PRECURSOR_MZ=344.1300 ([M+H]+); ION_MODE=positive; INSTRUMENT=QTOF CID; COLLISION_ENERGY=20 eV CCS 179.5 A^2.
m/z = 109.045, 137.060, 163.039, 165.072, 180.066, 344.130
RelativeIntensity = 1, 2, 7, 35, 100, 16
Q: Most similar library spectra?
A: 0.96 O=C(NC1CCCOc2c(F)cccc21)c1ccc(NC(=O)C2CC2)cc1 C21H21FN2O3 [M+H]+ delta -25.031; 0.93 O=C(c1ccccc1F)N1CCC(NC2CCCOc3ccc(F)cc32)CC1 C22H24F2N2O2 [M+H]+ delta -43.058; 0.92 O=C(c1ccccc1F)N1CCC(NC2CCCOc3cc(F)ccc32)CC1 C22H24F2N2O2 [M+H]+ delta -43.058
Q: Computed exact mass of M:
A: 343.1220
Q: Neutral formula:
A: C19H18FNO4
Q: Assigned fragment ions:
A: 165.072 C10H10FO+, 163.039 C9H7O3+
Q: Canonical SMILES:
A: O=C(NC1CCCOc2ccc(F)cc21)c1cccc2c1OCCO2
Q: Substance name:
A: N-(7-fluoro-2,3,4,5-tetrahydro-1-benzoxepin-5-yl)-2,3-dihydro-1,4-benzodioxine-5-carboxamide
